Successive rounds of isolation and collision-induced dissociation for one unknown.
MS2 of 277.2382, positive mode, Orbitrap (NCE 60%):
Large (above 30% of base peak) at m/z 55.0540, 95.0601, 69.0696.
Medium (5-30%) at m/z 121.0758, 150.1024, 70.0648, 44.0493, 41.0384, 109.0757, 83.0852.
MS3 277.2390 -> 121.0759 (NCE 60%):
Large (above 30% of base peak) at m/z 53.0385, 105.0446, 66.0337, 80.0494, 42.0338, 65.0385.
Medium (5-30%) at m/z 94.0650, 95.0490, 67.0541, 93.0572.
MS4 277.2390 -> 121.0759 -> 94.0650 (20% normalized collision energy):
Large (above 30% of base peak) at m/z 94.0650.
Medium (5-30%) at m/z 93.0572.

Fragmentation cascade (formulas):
C16H29N4+ -(C9H20N2)-> C7H9N2+ -(CHN)-> C6H8N+
Ion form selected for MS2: [M+H]+. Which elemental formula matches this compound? C16H28N4. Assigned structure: Cn1cc(C2CN(CCC(C)(C)C3CC3)CC2N)cn1.
